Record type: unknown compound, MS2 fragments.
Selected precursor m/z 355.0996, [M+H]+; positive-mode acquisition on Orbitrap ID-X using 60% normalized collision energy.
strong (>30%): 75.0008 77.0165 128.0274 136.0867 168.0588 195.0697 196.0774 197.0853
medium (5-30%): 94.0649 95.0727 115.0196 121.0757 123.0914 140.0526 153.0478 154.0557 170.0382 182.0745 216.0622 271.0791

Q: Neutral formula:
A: C13H18N6O2S2
Q: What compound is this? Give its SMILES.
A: CC(=O)Nc1nnc(CCCCCc2nnc(NC(C)=O)s2)s1
Q: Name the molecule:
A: N-(5-{5-[5-(acetylamino)-1,3,4-thiadiazol-2-yl]pentyl}-1,3,4-thiadiazol-2-yl)acetamide
